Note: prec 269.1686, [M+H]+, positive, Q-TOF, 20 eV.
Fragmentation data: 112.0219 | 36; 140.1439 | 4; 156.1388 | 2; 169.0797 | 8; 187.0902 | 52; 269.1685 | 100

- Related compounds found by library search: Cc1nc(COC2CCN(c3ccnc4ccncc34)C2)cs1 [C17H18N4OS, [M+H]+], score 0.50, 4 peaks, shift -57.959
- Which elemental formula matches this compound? C14H24N2OS
- Sum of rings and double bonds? 4
- List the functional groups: alcohol; tertiary amine; thiazole
- Can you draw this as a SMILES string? C1CCCC(N(Cc2csc(C)n2)CC(C)O)C1
